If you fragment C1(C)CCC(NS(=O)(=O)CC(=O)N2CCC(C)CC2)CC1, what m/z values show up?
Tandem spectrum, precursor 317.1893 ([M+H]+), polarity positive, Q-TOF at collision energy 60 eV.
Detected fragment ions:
mz,intensity,formula
70.0666,11,C4H8N+
83.0868,37,C6H11+
84.0816,10,C5H10N+
98.0972,70,C6H12N+
100.1127,8,C6H14N+
112.1130,100,C7H14N+
126.0921,63,C7H12NO+
140.1076,8,C8H14NO+
Collision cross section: 177.6
